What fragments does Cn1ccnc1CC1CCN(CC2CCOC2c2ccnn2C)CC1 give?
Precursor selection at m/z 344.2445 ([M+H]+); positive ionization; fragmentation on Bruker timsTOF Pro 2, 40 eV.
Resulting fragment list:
MZ=94.0650; intensity=2
MZ=95.0605; intensity=3
MZ=96.0811; intensity=100
MZ=109.0764; intensity=3
MZ=110.0967; intensity=6
MZ=135.0922; intensity=4
MZ=149.1077; intensity=3
MZ=163.1237; intensity=74
MZ=192.1506; intensity=19
MZ=248.1760; intensity=3
MZ=344.2443; intensity=13
Collision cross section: 177.1
